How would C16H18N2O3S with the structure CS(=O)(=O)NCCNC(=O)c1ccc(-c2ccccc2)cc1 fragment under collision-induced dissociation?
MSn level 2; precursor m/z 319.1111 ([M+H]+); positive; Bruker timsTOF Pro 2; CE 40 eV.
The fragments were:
strong | 153.0705,181.0655
medium | 152.0629
weak | 151.0550
